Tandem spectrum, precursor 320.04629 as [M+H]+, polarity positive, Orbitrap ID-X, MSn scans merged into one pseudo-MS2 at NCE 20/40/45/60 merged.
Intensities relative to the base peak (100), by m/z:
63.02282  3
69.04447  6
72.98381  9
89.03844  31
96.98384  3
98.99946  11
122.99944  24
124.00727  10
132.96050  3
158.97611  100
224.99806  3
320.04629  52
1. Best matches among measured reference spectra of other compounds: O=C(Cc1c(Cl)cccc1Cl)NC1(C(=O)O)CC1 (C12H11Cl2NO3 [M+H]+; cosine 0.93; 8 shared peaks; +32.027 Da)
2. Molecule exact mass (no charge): 319.0392
3. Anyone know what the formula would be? C14H11Cl2N5
4. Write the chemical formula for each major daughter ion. 158.97611 C7H5Cl2+; 122.99944 C7H4Cl+; 89.03844 C7H5+
5. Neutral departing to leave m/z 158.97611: C7H7N5
6. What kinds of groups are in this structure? benzene ring, imidazole, pyrimidine, aryl chloride
7. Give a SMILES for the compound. Clc1ccc(CNc2cc(-n3ccnc3)ncn2)c(Cl)c1
